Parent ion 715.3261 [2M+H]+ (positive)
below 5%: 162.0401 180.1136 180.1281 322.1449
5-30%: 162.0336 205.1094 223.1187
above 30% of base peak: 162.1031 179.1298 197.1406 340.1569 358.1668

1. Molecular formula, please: C18H20FN5O2
2. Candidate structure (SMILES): Cn1cnnc1C1CC(O)C(CNC(=O)c2cc3cc(F)ccc3[nH]2)C1
3. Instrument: Bruker timsTOF Pro 2
4. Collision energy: 60 eV
5. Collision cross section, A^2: 252.6
